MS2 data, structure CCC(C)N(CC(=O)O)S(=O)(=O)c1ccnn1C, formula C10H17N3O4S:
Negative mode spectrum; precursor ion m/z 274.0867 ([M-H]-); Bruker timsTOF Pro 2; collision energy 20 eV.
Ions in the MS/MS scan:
81.045 14
145.008 100
216.081 29
274.087 8
